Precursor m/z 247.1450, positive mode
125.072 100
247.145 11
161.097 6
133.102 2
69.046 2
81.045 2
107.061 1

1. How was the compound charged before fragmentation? [M+H]+
2. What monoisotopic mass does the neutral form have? 246.1368
3. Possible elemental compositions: C14H18N2O2 (+3.6 ppm), C13H23ClO2 (-3.8 ppm), C9H18F4N2O (+8.9 ppm); 8 CHNOPSFCl formulas within 10 ppm
4. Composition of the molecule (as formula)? C14H18N2O2
5. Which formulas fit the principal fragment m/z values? 161.097 C11H13O+; 125.072 C6H9N2O+
6. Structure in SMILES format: Cc1ccc(C)c(OCC(O)Cn2cccn2)c1
7. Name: 1-(2,5-dimethylphenoxy)-3-(1H-pyrazol-1-yl)propan-2-ol
8. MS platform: Bruker timsTOF Pro 2
9. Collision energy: 20 eV
10. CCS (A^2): 158.5
